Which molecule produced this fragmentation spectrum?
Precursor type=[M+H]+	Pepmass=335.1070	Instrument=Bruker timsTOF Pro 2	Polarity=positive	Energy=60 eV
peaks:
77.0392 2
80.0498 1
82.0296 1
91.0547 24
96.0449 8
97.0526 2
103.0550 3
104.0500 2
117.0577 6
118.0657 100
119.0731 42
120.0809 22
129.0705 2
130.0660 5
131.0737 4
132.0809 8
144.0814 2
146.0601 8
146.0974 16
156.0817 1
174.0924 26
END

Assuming [M+H]+, what neutral mass results? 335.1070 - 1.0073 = 334.0997 Da.
Formula: C16H18N2O4S, +3.0 ppm, RDBE 9 (one of 90 candidates at 10 ppm).
Subformula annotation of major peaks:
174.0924 C11H12NO+, loss of C5H7NO3S
146.0974 C10H12N+, loss of C6H7NO4S
146.0601 C9H8NO+, loss of C7H11NO3S
132.0809 C9H10N+, loss of C7H9NO4S
120.0809 C8H10N+, loss of C8H9NO4S
119.0731 C8H9N+, loss of C8H10NO4S
118.0657 C8H8N+, loss of C8H11NO4S
96.0449 C5H6NO+, loss of C11H13NO3S
91.0547 C7H7+, loss of C9H12N2O4S; benzyl/tropylium
Substructures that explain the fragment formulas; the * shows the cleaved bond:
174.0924 *C(C)C(=O)N1CCc2ccccc21
146.0601 *C(=O)N1CCc2ccccc21
120.0809 *N1CCc2ccccc21
119.0731 *N1CCc2ccccc21
Assigned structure Cc1cc(CS(=O)(=O)C(C)C(=O)N2CCc3ccccc32)no1; molecular formula C16H18N2O4S.
